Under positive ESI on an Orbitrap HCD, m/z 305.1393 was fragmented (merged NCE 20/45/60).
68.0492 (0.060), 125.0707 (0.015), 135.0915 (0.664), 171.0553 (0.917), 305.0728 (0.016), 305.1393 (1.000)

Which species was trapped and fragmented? [M+H]+. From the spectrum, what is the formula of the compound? C18H16N4O. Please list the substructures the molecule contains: amide; benzene ring; pyridine; pyrimidine. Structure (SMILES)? Cc1cc(C(=O)Nc2cccc3ncccc23)nc(C2CC2)n1.
